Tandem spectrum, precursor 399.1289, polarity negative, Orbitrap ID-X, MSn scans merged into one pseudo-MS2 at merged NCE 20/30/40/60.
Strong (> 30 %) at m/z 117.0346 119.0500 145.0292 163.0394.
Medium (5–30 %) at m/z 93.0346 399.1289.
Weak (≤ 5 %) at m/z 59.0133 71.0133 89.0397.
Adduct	[M-H]-
Candidate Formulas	C18H24O10 (-1.9 ppm), C28H17FN2 (-3.5 ppm), C11H24N6O8S (-3.6 ppm); 81 CHNOPSFCl formulas within 5 ppm
Formula	C18H24O10
Fragments	163.0394 C9H7O3-; 145.0292 C9H5O2-; 119.0500 C8H7O-; 117.0346 C8H5O-; 93.0346 C6H5O-
Diagnostic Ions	163.0394 = coumarate, 59.0133 = acetate or sugar cross-ring ion
Groups	ester, phenol, alcohol, glycoside, benzene ring
Smiles	O=C(C=Cc1ccc(O)cc1)OCC(O)COC1OC(CO)C(O)C(O)C1O
Name	Regaloside A
Main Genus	Lilium
